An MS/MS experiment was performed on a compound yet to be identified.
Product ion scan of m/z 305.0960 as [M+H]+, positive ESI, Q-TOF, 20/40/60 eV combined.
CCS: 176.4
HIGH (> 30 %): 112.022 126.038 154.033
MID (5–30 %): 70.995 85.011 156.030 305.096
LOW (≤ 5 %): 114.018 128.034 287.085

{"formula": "C15H16N2O3S", "name": "methyl 4-[3-(2-methyl-1,3-thiazol-4-yl)propanamido]benzoate", "smiles": "c1cc(C(=O)OC)ccc1NC(=O)CCc1csc(C)n1"}
